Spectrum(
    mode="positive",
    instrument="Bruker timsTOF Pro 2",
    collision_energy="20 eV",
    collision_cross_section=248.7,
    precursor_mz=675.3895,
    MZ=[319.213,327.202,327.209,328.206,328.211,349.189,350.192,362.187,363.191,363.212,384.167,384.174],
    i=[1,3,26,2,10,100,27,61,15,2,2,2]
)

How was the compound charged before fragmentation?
[2M+Na]+
Monoisotopic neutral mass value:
326.1994
Determine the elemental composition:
C20H26N2O2
Note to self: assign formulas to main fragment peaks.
349.189 C20H26N2NaO2+
